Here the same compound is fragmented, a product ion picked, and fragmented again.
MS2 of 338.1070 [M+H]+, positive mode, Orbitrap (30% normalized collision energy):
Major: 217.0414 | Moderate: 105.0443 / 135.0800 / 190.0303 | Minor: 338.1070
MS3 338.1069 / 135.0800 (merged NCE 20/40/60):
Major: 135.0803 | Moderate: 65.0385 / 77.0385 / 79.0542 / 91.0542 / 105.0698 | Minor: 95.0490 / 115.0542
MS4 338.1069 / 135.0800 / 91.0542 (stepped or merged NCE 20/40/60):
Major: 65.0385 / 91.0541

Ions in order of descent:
C17H16N5OS+, minus C8H5N5S gives C9H11O+, minus C2H4O gives C7H7+
Molecular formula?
C17H15N5OS
Please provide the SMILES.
c1(OCc2nn3c(-c4ccccn4)nnc3s2)c(C)cccc1C
